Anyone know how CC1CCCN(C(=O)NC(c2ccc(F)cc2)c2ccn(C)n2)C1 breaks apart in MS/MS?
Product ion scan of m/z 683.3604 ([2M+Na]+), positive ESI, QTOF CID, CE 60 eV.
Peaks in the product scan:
189.0827 (126, C11H10FN2+), 254.0699 (130, C12H10FN3NaO+), 353.1753 (999, C18H23FN4NaO+)
CCS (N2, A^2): 265.8
